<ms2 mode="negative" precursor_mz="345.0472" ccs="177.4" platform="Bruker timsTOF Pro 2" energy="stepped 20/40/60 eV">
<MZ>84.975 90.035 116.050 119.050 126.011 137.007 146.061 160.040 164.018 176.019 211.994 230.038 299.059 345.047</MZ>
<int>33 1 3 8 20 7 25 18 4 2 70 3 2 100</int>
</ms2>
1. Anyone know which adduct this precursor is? [M-H]-
2. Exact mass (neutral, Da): 346.0543
3. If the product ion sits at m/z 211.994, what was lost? C8H7NO
4. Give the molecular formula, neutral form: C17H15ClN2O2S
5. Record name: 3-benzoyl-N-(2-chlorophenyl)-1,3-thiazolidine-4-carboxamide
6. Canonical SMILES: O=C(Nc1ccccc1Cl)C1CSCN1C(=O)c1ccccc1
